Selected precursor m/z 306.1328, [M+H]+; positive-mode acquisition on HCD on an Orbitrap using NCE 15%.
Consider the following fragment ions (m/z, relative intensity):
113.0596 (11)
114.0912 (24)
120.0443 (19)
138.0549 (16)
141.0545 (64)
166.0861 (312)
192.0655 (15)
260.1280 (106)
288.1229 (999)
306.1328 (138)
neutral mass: 305.1263
formula: C16H19NO5
fragments: 288.1229 C16H18NO4+, 260.1280 C15H18NO3+, 166.0861 C9H12NO2+, 141.0545 C7H9O3+
neutral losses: H2O (water) to 288.1229; CH2O2 (formic acid (or H2O + CO)) to 260.1280
smiles: CCOC(=O)c1ccc(NC(=O)C2CCC(C(=O)O)C2)cc1
